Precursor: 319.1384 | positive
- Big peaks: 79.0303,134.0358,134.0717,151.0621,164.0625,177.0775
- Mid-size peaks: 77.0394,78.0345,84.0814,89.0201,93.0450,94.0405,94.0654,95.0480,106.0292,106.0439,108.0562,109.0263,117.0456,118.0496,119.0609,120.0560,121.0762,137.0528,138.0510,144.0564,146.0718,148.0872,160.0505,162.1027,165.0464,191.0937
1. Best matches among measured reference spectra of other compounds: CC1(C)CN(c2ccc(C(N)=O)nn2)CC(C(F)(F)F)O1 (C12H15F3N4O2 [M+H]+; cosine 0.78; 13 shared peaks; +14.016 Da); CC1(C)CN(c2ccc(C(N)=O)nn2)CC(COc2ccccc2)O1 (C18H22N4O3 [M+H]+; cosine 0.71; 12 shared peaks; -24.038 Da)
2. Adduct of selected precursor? [M+H]+
3. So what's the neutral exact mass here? 318.1304
4. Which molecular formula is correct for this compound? C13H17F3N4O2
5. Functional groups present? amide; morpholine; trifluoromethyl
6. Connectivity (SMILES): CC1(C)CN(c2ccc(C(N)=O)nn2)CC(C)(C(F)(F)F)O1
7. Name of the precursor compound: 6-[2,2,6-trimethyl-6-(trifluoromethyl)morpholin-4-yl]pyridazine-3-carboxamide
8. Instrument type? Bruker timsTOF Pro 2
9. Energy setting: 60 eV
